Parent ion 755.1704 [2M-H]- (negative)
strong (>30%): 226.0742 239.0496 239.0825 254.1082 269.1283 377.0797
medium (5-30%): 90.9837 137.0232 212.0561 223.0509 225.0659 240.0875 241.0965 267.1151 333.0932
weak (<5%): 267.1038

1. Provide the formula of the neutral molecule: C17H18N2O6S
2. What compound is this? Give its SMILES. Cc1oc(CNC(=O)c2cccc(N3CCCS3(=O)=O)c2)cc1C(=O)O
3. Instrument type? Bruker timsTOF Pro 2
4. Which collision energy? 60 eV
5. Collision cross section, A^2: 277.2
